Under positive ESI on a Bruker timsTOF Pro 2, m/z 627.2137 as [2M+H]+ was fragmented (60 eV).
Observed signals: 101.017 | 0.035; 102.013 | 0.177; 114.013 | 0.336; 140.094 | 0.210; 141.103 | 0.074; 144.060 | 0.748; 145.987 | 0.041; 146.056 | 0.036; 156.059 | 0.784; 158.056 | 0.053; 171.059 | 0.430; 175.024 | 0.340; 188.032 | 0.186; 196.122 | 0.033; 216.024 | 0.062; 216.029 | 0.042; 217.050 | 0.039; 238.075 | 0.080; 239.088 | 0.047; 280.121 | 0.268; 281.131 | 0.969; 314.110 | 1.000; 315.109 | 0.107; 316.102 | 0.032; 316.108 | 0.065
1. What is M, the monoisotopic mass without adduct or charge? 313.1031
2. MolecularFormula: C12H19N5OS2
3. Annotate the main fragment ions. 314.110 C12H20N5OS2+, 171.059 C7H11N2OS+, 144.060 C5H10N3S+, 141.103 C7H13N2O+, 102.013 C2H4N3S+
4. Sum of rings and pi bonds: 6
5. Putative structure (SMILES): CC(C)Nc1nnc(SCc2nnc(C(C)(C)C)o2)s1
